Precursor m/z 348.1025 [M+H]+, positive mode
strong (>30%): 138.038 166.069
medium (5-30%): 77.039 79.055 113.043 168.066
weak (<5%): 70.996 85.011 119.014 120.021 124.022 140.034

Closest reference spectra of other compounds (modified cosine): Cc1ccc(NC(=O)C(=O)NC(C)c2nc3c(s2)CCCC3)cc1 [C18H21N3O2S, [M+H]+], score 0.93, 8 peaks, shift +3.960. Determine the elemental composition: C16H17N3O4S. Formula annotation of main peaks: 166.069 C9H12NS+; 138.038 C7H8NS+; 119.014 C7H3O2+; 79.055 C6H7+; 77.039 C6H5+. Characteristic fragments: 77.039 = phenyl. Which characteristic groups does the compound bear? amide, phenol, nitro, benzene ring, thiazole. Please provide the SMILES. O=C(NCCc1nc2c(s1)CCCC2)c1ccc([N+](=O)[O-])c(O)c1. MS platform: Bruker timsTOF Pro 2. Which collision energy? 60 eV. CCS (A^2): 184.6.
